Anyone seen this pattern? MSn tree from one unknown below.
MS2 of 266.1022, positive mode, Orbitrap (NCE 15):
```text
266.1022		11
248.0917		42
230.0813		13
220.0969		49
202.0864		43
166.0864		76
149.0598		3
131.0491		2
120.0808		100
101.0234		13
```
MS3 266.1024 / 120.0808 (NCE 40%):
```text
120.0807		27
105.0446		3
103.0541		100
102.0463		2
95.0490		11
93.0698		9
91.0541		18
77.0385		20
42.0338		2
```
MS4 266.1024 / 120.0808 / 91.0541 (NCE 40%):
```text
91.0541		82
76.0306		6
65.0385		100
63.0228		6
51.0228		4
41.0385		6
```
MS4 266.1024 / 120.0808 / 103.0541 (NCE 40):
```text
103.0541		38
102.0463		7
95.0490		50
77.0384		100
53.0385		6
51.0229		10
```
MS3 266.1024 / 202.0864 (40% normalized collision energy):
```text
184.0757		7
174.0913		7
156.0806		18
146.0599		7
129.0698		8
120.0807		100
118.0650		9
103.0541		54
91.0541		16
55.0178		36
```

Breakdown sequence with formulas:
C13H16NO5+, minus C5H6O5 gives C8H10N+, minus CH3N gives C7H7+
C13H16NO5+, minus C5H6O5 gives C8H10N+, minus H3N gives C8H7+
C13H16NO5+, minus CH4O3 gives C12H12NO2+
What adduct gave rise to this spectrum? [M+H]+. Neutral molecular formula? C13H15NO5. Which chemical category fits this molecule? Carboxylic acids and derivatives / Amino acids, peptides, and analogues. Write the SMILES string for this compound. C(=O)(O)CCC(=O)NC(Cc1ccccc1)C(=O)O. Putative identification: Succinic acid L-phenylalanine.
